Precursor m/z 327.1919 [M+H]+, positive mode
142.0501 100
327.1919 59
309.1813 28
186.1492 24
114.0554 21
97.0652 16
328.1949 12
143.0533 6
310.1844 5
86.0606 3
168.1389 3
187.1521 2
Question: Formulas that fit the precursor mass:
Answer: C16H26N2O5 (+1.4 ppm), C10H27N6O4P (+4.5 ppm), C14H25F3N2O3 (+8.9 ppm); 31 CHNOPSFCl formulas within 10 ppm
Question: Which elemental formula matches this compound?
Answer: C16H26N2O5
Question: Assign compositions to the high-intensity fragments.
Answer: 309.1813 C16H25N2O4+; 186.1492 C10H20NO2+; 142.0501 C6H8NO3+; 114.0554 C5H8NO2+; 97.0652 C6H9O+
Question: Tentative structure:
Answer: CC1(C)CN(C(=O)CN2CCOCC2=O)CC2(CCCOC2)O1
Question: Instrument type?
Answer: Bruker timsTOF Pro 2
Question: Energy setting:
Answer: 20 eV
Question: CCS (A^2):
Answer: 172.9
